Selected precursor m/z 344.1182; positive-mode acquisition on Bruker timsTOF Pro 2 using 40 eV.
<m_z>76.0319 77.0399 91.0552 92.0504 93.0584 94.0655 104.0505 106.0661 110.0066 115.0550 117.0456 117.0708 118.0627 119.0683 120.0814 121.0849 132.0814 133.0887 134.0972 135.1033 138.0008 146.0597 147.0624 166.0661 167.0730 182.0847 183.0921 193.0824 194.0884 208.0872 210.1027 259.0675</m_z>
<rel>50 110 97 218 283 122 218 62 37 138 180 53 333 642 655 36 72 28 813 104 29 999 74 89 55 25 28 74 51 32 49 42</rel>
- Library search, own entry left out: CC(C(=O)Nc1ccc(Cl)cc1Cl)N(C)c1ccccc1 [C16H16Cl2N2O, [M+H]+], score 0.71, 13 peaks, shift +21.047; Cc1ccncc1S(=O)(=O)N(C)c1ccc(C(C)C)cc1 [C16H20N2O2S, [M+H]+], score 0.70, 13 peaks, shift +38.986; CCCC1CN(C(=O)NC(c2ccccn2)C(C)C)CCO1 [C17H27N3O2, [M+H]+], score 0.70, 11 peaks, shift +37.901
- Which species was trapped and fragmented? [M+H]+
- Neutral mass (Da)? 343.1103
- Formulas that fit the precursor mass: C11H20F2N3O5P (+0.2 ppm), C11H20F3N5S2 (-0.9 ppm), C13H18FN5O3S (-1.5 ppm), C16H17N5O2S (+1.8 ppm), C18H18ClN3O2 (+6.3 ppm); 71 CHNOPSFCl formulas within 10 ppm
- From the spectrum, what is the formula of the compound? C16H17N5O2S
- Exercise: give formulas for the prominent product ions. 134.0972 C9H12N+, 132.0814 C9H10N+, 120.0814 C8H10N+, 117.0708 C9H9+, 115.0550 C9H7+, 93.0584 C6H7N+, 92.0504 C6H6N+, 77.0399 C6H5+
- Which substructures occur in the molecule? aniline nitrogen, sulfonamide, benzene ring
- Predicted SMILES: CC(C)N(c1ccccc1)S(=O)(=O)c1cccc(-n2cnnn2)c1
